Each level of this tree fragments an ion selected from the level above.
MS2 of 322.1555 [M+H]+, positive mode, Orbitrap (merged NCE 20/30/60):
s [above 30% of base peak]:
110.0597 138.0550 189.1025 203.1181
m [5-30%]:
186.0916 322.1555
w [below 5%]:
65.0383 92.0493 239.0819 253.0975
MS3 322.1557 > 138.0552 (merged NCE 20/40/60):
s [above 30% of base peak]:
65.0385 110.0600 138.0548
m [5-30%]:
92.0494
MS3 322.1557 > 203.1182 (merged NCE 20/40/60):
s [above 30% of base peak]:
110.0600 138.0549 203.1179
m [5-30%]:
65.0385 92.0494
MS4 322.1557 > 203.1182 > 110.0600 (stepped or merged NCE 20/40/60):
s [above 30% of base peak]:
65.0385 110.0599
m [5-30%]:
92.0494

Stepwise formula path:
C19H20N3O2+ -(C7H5NO)-> C12H15N2O+ -(C6H7N)-> C6H8NO+
1. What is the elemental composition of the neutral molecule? C19H19N3O2
2. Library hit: 2-[1-(5-methylpyridine-2-carbonyl)piperidin-2-yl]-1,3-benzoxazole
3. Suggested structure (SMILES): Cc1ccc(C(=O)N2CCCCC2c2nc3ccccc3o2)nc1
